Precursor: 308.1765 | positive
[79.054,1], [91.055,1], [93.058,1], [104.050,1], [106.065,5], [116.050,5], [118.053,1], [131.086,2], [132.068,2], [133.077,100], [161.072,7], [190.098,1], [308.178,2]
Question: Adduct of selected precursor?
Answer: [M+H]+
Question: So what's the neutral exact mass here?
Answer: 307.1685
Question: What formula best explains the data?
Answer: C19H21N3O
Question: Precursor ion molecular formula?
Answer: C19H22N3O+
Question: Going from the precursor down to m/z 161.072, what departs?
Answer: C10H13N
Question: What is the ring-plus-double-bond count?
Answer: 11
Question: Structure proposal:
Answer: O=C(c1ccc2c(n1)CNCC2)N1CCC(c2ccccc2)C1
Question: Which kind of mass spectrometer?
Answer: Bruker timsTOF Pro 2
Question: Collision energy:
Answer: 40 eV
Question: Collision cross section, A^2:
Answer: 178.6
